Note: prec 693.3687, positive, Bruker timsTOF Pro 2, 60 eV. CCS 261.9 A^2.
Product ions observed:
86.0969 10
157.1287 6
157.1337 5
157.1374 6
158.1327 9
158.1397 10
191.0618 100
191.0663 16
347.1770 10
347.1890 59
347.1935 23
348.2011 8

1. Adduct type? [2M+H]+
2. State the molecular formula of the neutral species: C18H23FN4O2
3. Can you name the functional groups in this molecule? amide, lactam, benzene ring, imidazole, aryl fluoride
4. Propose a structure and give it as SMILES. CC(C)(C)C1CC(NC(=O)CCc2nc3c(F)cccc3[nH]2)C(=O)N1
